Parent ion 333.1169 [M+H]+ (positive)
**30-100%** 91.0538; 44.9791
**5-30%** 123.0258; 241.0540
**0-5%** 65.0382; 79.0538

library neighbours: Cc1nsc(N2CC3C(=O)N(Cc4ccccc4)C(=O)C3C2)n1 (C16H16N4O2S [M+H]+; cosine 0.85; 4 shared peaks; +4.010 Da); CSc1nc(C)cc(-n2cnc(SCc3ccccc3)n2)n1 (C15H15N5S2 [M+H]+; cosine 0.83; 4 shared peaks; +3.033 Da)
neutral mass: 332.1096
formula: C19H16N4S
fragments: 241.0540 C12H9N4S+; 91.0538 C7H7+
name: 5-benzyl-1-methyl-3-phenyl-1,5-dihydro-4H-pyrazolo[3,4-d]pyridazine-4-thione
smiles: Cn1nc(-c2ccccc2)c2c(=S)n(Cc3ccccc3)ncc21
instrument: Orbitrap ID-X
collision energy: NCE 60
